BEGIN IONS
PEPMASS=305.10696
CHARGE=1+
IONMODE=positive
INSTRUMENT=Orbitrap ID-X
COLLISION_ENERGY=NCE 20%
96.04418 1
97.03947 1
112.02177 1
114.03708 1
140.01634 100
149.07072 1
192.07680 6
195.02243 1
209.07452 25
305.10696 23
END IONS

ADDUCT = [M+H]+
CANDIDATE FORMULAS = C14H22ClO3P (+0.6 ppm), C14H16N4O2S (+0.9 ppm), C8H22Cl2N6S (-2.3 ppm), C9H11F3N8O (-3.6 ppm), C12H23Cl2FO3 (-3.8 ppm); 25 CHNOPSFCl formulas within 5 ppm
FORMULA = C14H16N4O2S
FRAGMENTS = 209.07452 C10H13N2OS+; 192.07680 C9H10N3O2+; 140.01634 C6H6NOS+
SMILES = c1nccnc1OC1CCN(C(=O)c2sc(C)nc2C)C1
